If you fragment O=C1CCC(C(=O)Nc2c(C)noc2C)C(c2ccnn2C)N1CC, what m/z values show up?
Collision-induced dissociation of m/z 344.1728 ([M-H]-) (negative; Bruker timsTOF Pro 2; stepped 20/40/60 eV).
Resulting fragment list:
faint [below 5%]: 81.046, 162.067, 123.045, 97.041 | moderate [5-30%]: 205.098, 276.135, 111.057, 232.109, 123.020, 302.162, 261.135, 98.025, 161.072, 234.124, 187.088, 135.092 | intense [above 30% of base peak]: 344.173, 139.052, 138.044, 303.146
CCS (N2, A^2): 181.4
